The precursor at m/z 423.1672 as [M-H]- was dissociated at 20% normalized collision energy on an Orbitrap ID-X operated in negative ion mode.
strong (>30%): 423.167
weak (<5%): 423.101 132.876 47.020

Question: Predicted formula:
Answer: C22H24N4O5
